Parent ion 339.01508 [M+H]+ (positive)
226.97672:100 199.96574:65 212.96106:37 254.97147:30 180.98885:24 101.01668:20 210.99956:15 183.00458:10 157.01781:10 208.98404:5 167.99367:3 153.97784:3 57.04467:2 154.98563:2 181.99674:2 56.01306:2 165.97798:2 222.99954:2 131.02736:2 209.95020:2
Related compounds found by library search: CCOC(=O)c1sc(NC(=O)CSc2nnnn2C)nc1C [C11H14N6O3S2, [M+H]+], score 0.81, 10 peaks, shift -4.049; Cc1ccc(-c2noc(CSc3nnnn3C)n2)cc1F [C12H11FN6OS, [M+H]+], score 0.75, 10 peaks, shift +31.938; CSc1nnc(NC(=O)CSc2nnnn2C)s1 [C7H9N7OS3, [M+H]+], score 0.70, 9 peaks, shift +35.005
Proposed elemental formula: C11H10N6OS3
Give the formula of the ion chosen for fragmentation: C11H11N6OS3+
Fragment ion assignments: 254.97147 C9H7N2OS3+; 226.97672 C8H7N2S3+; 180.98885 C7H5N2S2+
Structure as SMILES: Cn1nnnc1SCC(=O)Nc1nc(-c2cccs2)cs1
Which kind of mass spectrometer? Orbitrap ID-X
Which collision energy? 30% (normalized)
